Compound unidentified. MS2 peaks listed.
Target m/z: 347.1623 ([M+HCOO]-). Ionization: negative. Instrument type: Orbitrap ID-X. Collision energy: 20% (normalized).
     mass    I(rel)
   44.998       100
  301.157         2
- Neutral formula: C17H22N2O3
- Structure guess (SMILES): O=C(NCCCc1ccccc1)NCCC(O)c1ccoc1
